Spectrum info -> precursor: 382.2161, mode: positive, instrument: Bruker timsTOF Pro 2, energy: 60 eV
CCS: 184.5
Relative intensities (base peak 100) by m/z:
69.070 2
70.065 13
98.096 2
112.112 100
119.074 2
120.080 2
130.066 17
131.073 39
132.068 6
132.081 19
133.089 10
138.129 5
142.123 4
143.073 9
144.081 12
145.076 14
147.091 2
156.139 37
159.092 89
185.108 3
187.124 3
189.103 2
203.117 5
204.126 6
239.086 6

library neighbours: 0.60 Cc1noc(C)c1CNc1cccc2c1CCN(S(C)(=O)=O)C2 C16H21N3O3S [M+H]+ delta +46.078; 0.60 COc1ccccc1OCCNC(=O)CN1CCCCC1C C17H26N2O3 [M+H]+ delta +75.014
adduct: [M+H]+
candidate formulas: C17H25F2N7O (-0.1 ppm), C19H31N3O3S (+0.6 ppm), C11H27N9O6 (+1.0 ppm), C11H27F4N7O3 (-6.1 ppm); 48 CHNOPSFCl formulas within 10 ppm
formula: C19H31N3O3S
precursor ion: C19H32N3O3S+
fragments: 159.092 C10H11N2+, 156.139 C9H18NO+, 145.076 C9H9N2+, 132.081 C9H10N+, 131.073 C9H9N+, 130.066 C9H8N+, 112.112 C7H14N+, 70.065 C4H8N+
smiles: O=S(C)(=O)Nc1cccc2c1CCN(CC(O)CN1CCC(C)CC1)C2
